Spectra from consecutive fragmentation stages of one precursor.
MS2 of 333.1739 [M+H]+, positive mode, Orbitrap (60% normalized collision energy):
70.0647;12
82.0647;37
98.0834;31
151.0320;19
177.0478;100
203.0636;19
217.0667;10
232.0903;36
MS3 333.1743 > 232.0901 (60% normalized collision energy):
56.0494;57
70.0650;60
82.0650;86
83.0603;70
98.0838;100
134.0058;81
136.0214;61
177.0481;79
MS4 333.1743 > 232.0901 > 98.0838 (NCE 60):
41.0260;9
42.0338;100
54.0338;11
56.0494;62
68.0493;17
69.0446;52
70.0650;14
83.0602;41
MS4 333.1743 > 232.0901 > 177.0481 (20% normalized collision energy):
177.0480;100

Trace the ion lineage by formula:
C17H25N4OS+ -(C5H11NO)-> C12H14N3S+ -(C7H4NS)-> C5H10N2+
C17H25N4OS+ -(C5H11NO)-> C12H14N3S+ -(C3H5N)-> C9H9N2S+
Which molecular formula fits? C17H24N4OS. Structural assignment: CC(C)(C)NC(=O)CN1CCN(c2nsc3ccccc23)CC1.
